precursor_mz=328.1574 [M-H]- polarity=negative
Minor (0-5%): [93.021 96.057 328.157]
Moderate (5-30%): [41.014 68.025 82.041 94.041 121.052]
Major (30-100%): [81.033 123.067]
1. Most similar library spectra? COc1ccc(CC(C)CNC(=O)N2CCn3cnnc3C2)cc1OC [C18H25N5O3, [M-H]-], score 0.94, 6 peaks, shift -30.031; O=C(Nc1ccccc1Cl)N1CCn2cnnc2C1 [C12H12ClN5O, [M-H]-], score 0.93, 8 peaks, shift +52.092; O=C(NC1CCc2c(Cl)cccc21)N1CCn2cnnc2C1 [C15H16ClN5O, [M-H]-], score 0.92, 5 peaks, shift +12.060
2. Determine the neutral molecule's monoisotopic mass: 329.1652
3. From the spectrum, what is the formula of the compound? C17H20FN5O
4. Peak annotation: 123.067 C5H7N4-, 121.052 C5H5N4-, 94.041 C4H4N3-, 93.021 C3HN4-, 82.041 C3H4N3-, 81.033 C3H3N3-, 68.025 C2H2N3-, 41.014 CHN2-
5. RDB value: 10
6. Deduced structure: O=C(NCC1(Cc2ccc(F)cc2)CC1)N1CCn2ncnc2C1
7. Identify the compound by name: N-({1-[(4-fluorophenyl)methyl]cyclopropyl}methyl)-5H,6H,7H,8H-[1,2,4]triazolo[1,5-a]pyrazine-7-carboxamide
8. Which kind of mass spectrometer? Orbitrap ID-X, MSn scans merged into one pseudo-MS2
9. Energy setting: NCE 20/30/40/60 merged
